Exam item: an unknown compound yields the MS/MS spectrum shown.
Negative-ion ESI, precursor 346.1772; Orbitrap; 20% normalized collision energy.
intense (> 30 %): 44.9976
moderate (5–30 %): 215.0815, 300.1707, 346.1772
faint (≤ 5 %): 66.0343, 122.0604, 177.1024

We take [M+HCOO]-, so the intact neutral weighs 346.1772 - 44.9982 = 301.1790 Da.
5 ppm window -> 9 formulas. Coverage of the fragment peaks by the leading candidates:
C17H23N3O2 -0.1 ppm, 100%
C8H25FN7O2P -0.5 ppm, 97%
C14H27ClF3N +1.9 ppm, 96%
C10H23N9S -2.4 ppm, 100%
C12H24ClN7 +2.7 ppm, 94%
Fragment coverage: C17H23N3O2 equals C10H23N9S. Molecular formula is C17H23N3O2 (-0.1 ppm, RDBE 8).
Going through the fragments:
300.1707 C17H22N3O2-, loss of formic acid from the adduct (CH2O2)
215.0815 C12H11N2O2-, loss of C6H13NO2
This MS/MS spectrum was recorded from c1(OC)ccc(NC(=O)NCC#CCN2CCCCC2)cc1, which has the formula C17H23N3O2.
